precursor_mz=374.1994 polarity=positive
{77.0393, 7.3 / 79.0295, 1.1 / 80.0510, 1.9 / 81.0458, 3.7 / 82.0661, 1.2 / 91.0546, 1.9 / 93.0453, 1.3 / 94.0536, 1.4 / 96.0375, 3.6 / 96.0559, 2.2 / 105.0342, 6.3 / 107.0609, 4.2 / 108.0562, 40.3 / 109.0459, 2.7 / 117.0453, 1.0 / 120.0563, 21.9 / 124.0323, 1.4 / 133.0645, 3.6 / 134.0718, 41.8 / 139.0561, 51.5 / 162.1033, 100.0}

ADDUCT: [M+H]+
CANDIDATE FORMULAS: C19H24FN5O2 (+1.9 ppm), C18H29ClFN3O2 (-3.0 ppm), C19H33ClNO2P (-4.3 ppm), C10H28ClN9O4 (-8.5 ppm); 53 CHNOPSFCl formulas within 10 ppm
FORMULA: C19H24FN5O2
GROUPS: methoxy, urea, benzene ring, piperidine, aryl fluoride
SMILES: COc1ccc(CNC(=O)N(C)C2CCCN(c3cccnn3)C2)cc1F
INSTRUMENT: Bruker timsTOF Pro 2
COLLISION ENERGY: 60 eV
CCS: 191.4
